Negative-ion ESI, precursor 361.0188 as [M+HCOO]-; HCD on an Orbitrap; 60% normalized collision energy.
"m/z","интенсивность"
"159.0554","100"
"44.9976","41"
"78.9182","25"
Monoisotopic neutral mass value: 316.0211. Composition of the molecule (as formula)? C15H13BrN2O. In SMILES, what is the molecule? CC1(c2ccc(Br)cc2)NC(=O)c2ccccc2N1.
